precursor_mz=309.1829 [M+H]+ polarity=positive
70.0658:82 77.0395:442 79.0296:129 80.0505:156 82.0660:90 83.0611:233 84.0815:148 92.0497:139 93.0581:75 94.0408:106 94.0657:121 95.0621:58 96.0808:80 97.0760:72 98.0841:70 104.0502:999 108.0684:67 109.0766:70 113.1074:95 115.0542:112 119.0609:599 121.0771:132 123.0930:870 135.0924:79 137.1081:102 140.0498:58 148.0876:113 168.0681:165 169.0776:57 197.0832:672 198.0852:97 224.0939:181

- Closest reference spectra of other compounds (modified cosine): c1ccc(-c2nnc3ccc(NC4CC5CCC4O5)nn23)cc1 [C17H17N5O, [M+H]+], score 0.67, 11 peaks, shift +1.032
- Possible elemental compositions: C17H20N6 (+2.2 ppm), C9H24N8O2S (+4.3 ppm), C21H24O2 (-6.5 ppm); 24 CHNOPSFCl formulas within 10 ppm
- Deduce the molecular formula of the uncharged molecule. C17H20N6
- Peak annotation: 224.0939 C12H10N5+; 197.0832 C11H9N4+; 83.0611 C4H7N2+; 80.0505 C5H6N+; 77.0395 C6H5+
- Name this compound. (3R,5S)-3,5-dimethyl-1-{3-phenyl-[1,2,4]triazolo[4,3-b]pyridazin-6-yl}piperazine
- Give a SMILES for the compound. CC1CN(c2ccc3nnc(-c4ccccc4)n3n2)CC(C)N1
- Which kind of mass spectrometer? Bruker timsTOF Pro 2
- Energy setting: 60 eV
- CCS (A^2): 172.6
